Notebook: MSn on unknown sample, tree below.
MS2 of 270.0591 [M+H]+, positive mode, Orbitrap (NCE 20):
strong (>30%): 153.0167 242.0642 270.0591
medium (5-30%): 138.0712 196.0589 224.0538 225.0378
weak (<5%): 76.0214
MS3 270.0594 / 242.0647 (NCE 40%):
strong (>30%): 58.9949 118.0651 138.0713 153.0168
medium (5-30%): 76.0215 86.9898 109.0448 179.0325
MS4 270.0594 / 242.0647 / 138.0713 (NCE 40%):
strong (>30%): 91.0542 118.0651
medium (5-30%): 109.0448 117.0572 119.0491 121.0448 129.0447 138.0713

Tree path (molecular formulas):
C12H13FNO3S+, minus CO gives C11H13FNO2S+, minus C3H4O2S gives C8H9FN+
Question: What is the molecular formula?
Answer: C12H12FNO3S
Question: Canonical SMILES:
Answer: O=C(O)C1CSC(Cc2ccccc2F)C(=O)N1
